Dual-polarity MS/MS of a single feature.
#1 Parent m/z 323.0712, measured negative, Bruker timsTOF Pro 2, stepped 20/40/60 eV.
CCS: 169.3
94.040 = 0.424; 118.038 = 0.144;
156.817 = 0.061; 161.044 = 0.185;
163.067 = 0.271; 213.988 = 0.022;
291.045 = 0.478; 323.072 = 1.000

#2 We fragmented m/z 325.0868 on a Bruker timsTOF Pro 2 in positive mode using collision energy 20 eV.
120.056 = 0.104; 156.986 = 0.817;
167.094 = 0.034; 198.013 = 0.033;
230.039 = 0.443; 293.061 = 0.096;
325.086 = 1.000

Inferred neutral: 324.0785 from 323.0712 as [M-H]-, 324.0795 from 325.0868 as [M+H]+
formula: C14H14ClFN4O2
fragments: from the [M-H]- precursor, 291.045 C13H9ClFN4O-, 94.040 C4H4N3-
smiles: COC1CC(c2ncn[nH]2)N(C(=O)c2ccc(F)cc2Cl)C1
name: 5-[(2S,4R)-1-(2-chloro-4-fluorobenzoyl)-4-methoxypyrrolidin-2-yl]-1H-1,2,4-triazole
